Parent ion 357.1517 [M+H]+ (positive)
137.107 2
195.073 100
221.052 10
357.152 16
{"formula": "C19H18F2N4O", "fragments": "221.052 C11H7F2N2O+; 195.073 C10H9F2N2+", "class": "Haloquinolines", "smiles": "Cc1cc(NC(=O)Nc2ccc(N(C)C)cc2)c2cc(F)cc(F)c2n1", "instrument": "Orbitrap ID-X", "collision_energy": "NCE 20"}
